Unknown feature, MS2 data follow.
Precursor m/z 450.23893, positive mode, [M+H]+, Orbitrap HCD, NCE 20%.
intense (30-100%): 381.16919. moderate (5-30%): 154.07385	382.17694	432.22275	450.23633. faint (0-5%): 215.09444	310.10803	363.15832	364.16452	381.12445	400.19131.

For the [M+H]+ case the neutral comes to 450.23893 - 1.0073 = 449.2317 Da.
Candidates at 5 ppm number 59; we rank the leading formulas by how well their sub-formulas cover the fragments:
C26H31N3O4 +0.4 ppm, 91%
C18H35N5O6S +1.9 ppm, 90%
C21H40ClN3OS2 +3.4 ppm, 90%
Assigned: C26H31N3O4; ppm error +0.4; rings + double bonds 13.
Can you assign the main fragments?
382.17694 C21H24N3O4+, loss of C5H8
381.16919 C21H23N3O4+, loss of C5H9
154.07385 C7H10N2O2+, loss of C19H22NO2
Fragmentation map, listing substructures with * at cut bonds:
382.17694 *C1(CC2NC(=O)C3CCCN3C2=O)C(=O)Nc2cc3c(cc21)C=CC(C)(C)O3
381.16919 *C1(CC2NC(=O)C3CCCN3C2=O)C(=O)Nc2cc3c(cc21)C=CC(C)(C)O3
154.07385 *C1NC(=O)C2CCCN2C1=O
Name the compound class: 1-benzopyrans
Most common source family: Trichocomaceae
The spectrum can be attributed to Asperversiamide H, C26H31N3O4, C=CC(C)(C)C1(CC2NC(=O)C3CCCN3C2=O)C(=O)Nc2cc3c(cc21)C=CC(C)(C)O3.
The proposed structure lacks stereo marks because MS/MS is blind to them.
